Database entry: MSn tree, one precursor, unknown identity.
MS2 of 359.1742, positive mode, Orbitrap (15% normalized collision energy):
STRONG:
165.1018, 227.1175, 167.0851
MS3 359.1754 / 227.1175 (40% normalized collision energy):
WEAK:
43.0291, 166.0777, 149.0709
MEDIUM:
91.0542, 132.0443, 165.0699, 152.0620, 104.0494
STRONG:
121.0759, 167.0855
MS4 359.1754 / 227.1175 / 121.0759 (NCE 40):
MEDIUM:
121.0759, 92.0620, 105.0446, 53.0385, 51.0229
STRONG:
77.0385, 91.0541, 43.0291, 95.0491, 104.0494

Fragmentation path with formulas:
C23H23N2O2+, minus C9H8O gives C14H15N2O+, minus C7H6O gives C7H9N2+
Question: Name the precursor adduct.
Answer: [M+H]+
Question: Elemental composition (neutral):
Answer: C23H22N2O2
Question: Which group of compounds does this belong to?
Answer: Diphenylmethanes
Question: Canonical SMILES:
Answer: O=C(CCc1ccccc1)NNC(=O)C(c1ccccc1)c1ccccc1
